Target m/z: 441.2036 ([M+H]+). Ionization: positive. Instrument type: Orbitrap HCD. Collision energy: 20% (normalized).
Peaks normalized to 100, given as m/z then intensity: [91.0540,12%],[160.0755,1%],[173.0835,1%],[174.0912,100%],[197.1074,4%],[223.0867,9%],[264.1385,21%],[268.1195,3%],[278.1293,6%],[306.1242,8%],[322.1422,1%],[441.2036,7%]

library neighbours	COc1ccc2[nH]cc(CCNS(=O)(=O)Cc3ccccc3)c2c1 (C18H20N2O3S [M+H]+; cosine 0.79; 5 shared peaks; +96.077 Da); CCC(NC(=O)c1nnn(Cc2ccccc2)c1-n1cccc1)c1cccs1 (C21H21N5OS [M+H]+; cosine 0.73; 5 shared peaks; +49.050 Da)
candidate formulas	C21H35ClF2O3S (-0.1 ppm), C25H24N6O2 (+0.6 ppm), C22H25FN6O3 (-2.0 ppm), C16H30ClF5N4O2 (-3.2 ppm), C19H26F2N6O4 (-4.6 ppm); 80 CHNOPSFCl formulas within 5 ppm
formula	C25H24N6O2
fragments	268.1195 C14H14N5O+; 174.0912 C11H12NO+; 91.0540 C7H7+
groups	amide; methoxy; benzene ring; indole
smiles	COc1ccc2[nH]cc(CCNC(=O)c3nnn(Cc4ccccc4)c3-n3cccc3)c2c1
